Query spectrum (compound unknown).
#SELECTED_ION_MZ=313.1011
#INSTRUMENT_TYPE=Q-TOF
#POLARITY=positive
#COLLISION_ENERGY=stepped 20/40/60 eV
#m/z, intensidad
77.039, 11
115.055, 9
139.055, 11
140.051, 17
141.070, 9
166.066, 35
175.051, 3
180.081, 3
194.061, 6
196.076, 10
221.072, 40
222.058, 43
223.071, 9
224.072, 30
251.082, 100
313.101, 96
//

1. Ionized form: [M+H]+
2. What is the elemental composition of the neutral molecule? C17H16N2O2S
3. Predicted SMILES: CCSCc1nc2ccc(Oc3ccccc3)cc2c(=O)[nH]1
